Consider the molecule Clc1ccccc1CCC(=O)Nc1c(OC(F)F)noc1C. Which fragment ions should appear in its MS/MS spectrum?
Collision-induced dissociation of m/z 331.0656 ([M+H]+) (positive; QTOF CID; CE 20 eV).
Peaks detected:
strong (>30%): 125.035 139.031 311.059
medium (5-30%): 145.041 167.026 331.066
weak (<5%): 103.054
CCS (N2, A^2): 165.1
